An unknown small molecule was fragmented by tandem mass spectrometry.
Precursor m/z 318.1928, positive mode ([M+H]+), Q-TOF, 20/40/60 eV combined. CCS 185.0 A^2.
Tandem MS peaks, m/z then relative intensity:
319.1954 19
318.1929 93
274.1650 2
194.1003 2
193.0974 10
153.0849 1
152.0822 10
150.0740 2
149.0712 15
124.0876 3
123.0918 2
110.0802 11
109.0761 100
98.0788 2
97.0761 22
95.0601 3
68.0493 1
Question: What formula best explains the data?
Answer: C16H23N5O2
Question: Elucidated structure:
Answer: Cc1ncc(CNC(=O)c2nn(C)c3c2CC(C)OC3C)n1C
